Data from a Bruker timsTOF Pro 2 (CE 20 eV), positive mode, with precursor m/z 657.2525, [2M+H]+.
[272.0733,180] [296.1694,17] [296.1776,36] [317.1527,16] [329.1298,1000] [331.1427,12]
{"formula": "C18H17FN2O3"}
